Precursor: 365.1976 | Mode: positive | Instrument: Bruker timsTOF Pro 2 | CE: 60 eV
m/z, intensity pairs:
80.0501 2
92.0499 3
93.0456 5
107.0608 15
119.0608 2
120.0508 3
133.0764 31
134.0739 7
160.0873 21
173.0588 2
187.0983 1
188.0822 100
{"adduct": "[M+H]+", "neutral_mass": "364.1899", "precursor_ion": "C21H25N4O2+", "fragments": "188.0822 C10H10N3O+; 160.0873 C9H10N3+", "formula": "C21H24N4O2", "rdbe": "12", "groups": "amide; benzene ring; pyrazole; pyrimidine", "smiles": "c1(C)cc(C)n2nc(C)c(C(=O)NCCOc3ccc4c(c3)CCC4)c2n1"}
